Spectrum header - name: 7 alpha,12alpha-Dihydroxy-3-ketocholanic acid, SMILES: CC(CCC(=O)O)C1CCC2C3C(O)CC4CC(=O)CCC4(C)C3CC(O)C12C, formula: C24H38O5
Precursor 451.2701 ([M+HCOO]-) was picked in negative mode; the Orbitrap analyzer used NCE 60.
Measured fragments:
peak_mz: [69.0342, 287.2002, 289.2161, 291.2325, 325.2528, 341.2472, 343.2628, 359.2574, 361.2726, 405.2628]
RelativeIntensity: [29, 7, 91, 6, 9, 7, 30, 6, 37, 100]
assignment: ["C4H5O-", "C19H27O2-", "C19H29O2-", "C19H31O2-", "C23H33O-", "C23H33O2-", "C23H35O2-", "C23H35O3-", "C23H37O3-", "C24H37O5-"]
